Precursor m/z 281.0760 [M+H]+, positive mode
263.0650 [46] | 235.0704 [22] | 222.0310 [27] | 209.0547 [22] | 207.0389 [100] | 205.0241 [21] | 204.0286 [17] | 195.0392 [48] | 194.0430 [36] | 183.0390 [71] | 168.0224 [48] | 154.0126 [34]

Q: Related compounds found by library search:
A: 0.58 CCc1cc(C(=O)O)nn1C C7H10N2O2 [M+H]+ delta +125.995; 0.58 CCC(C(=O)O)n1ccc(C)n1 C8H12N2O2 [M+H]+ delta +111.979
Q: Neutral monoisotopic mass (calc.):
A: 280.0682
Q: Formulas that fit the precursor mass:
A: C13H13FN2O2S (+2.0 ppm), C7H15F3N2O4S (-6.2 ppm), C8H13F5N2OS (+6.6 ppm), C6H16ClF2N4O2P (+7.1 ppm), C6H13F4N4O2P (-8.9 ppm); 43 CHNOPSFCl formulas within 10 ppm
Q: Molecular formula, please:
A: C13H13FN2O2S
Q: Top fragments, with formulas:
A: 263.0650 C13H12FN2OS+, 235.0704 C12H12FN2S+, 209.0547 C10H10FN2S+, 207.0389 C10H8FN2S+, 195.0392 C9H8FN2S+, 194.0430 C10H9FNS+, 183.0390 C8H8FN2S+, 154.0126 C7H5FNS+
Q: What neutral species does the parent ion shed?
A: H2O (water) to 263.0650; CH2O2 (formic acid (or H2O + CO)) to 235.0704
Q: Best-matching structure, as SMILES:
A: s1c(N(C)C2CC(C(=O)O)C2)nc2cccc(F)c12
Q: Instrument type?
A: Bruker timsTOF Pro 2
Q: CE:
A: 40 eV
Q: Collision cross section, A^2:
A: 156.7
